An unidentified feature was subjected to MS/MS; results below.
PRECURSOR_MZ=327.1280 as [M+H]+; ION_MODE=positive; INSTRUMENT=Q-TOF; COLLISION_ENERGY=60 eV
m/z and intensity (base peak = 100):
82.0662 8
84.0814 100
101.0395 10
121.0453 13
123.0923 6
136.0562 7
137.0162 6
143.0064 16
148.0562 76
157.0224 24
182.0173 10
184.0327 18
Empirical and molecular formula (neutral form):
C16H20ClFN2O2
Report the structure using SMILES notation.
O=C1NCCCCC1N1CCOC(c2ccc(F)cc2Cl)C1
Name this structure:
3-[2-(2-chloro-4-fluorophenyl)morpholin-4-yl]azepan-2-one
